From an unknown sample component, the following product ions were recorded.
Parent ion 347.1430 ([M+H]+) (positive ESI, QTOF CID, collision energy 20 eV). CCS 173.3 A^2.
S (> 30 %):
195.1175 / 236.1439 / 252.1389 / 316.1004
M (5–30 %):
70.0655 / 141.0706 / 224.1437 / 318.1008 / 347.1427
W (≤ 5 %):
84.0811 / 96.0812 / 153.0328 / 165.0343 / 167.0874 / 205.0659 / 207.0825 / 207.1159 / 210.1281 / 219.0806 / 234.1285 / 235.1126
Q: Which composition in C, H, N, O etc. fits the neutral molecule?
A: C18H22N2O3S
Q: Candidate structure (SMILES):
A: CNS(=O)(=O)CC(=O)N1CCCC1Cc1ccc2ccccc2c1
